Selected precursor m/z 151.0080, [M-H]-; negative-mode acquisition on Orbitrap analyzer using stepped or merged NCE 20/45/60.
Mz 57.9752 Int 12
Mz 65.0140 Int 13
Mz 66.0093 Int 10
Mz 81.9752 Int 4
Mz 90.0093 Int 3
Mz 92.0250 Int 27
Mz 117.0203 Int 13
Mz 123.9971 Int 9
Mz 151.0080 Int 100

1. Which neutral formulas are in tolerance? C4H6ClFN2O (+0.1 ppm), C3H6FN2O2P (+1.2 ppm), C5H4N4S (-2.6 ppm), C6H10Cl2 (-4.5 ppm)
2. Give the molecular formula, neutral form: C5H4N4S
3. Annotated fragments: 117.0203 C5HN4-
4. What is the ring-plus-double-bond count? 6
5. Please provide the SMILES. Sc1ncnc2nc[nH]c12
6. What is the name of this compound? mercaptopurine
